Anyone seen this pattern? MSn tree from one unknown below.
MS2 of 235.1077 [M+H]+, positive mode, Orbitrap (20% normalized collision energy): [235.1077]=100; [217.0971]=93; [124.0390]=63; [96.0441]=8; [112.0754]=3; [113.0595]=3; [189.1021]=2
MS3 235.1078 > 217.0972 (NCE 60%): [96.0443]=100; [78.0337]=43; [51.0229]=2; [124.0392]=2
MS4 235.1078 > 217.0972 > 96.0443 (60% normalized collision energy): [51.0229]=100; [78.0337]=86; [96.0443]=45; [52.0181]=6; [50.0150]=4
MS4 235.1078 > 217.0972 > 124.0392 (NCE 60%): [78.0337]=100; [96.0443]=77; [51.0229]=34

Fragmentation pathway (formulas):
C12H15N2O3+ -(H2O)-> C12H13N2O2+ -(C7H7NO)-> C5H6NO+
C12H15N2O3+ -(H2O)-> C12H13N2O2+ -(C6H7N)-> C6H6NO2+
{"formula": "C12H14N2O3", "name": "1-(pyridine-2-carbonyl)piperidine-3-carboxylic acid", "smiles": "O=C(O)C1CCCN(C(=O)c2ccccn2)C1"}
